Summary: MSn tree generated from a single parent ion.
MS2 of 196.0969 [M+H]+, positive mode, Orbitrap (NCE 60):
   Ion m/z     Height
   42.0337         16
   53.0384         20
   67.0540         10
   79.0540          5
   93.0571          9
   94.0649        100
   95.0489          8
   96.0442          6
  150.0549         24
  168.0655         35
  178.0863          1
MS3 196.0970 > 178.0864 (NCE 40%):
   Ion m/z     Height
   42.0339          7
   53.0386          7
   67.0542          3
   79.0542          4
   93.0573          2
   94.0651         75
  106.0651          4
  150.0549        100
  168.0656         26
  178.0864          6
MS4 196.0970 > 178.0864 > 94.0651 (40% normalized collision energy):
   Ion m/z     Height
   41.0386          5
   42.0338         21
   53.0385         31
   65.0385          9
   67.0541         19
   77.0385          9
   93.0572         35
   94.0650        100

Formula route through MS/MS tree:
C10H14NO3+ -(H2O)-> C10H12NO2+ -(C4H4O2)-> C6H8N+
Formula	C10H13NO3
Smiles	CCn1c(C)cc(C)c(C(=O)O)c1=O
